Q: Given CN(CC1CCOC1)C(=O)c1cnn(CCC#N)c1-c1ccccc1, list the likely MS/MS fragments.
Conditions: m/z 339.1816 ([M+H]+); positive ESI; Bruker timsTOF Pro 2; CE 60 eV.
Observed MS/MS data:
77.0388	90	C6H5+
116.0495	326
129.0575	108
130.0292	110
144.0448	411
155.0612	88	C10H7N2+
171.0557	999	C10H7N2O+
183.0555	164	C11H7N2O+
Ion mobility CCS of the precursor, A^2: 180.0
